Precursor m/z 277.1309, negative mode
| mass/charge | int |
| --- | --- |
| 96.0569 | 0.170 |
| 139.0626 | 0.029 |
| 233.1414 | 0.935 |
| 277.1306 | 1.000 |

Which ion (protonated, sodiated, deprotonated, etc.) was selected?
[M-H]-
Give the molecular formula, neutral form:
C13H18N4O3
Assign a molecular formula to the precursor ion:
C13H17N4O3-
Key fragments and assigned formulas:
233.1414 C12H17N4O-; 96.0569 C4H6N3-
Neutral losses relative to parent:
CO2 (carbon dioxide) to 233.1414
Structural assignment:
Cc1c(C(=O)N2CCC3(C(=O)O)CCCC23)nnn1C
Instrument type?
Bruker timsTOF Pro 2
Which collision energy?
20 eV
Collision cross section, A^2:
166.3
